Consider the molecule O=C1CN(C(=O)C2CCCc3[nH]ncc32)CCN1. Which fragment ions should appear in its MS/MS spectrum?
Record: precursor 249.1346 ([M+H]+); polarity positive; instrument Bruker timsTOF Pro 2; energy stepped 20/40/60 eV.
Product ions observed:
dominant [>30%]	121.0764 [C7H9N2+], 249.1353 [C12H17N4O2+]
intermediate [5-30%]	94.0654 [C6H8N+], 192.1136 [C10H14N3O+], 221.1404 [C11H17N4O+]
minor [<5%]	77.0383, 80.0497 [C5H6N+], 81.0449 [C4H5N2+], 81.0570 [C5H7N+], 93.0446 [C5H5N2+], 95.0728 [C6H9N+], 149.0720 [C8H9N2O+]
